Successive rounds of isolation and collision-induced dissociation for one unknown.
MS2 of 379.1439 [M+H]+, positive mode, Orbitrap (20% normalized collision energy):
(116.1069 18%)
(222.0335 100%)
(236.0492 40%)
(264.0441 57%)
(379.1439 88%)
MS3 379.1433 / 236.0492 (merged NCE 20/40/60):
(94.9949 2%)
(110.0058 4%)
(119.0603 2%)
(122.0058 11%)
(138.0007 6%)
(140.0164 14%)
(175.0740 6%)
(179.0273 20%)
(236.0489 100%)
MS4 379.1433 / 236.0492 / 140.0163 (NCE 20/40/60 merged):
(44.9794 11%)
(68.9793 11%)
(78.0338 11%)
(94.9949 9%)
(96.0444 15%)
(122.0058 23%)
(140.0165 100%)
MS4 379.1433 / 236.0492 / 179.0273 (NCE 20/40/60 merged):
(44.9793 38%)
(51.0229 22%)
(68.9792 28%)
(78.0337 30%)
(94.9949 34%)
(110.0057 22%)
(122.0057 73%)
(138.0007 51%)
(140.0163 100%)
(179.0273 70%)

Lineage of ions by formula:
C17H23N4O4S+, minus C7H13NO2 gives C10H10N3O2S+, minus C4H4N2O gives C6H6NOS+
C17H23N4O4S+, minus C7H13NO2 gives C10H10N3O2S+, minus C2H3NO gives C8H7N2OS+
What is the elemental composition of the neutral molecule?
C17H22N4O4S
Annotation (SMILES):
CC1CN(C(=O)CSc2ccnc3c2c(=O)n(C)c(=O)n3C)CC(C)O1
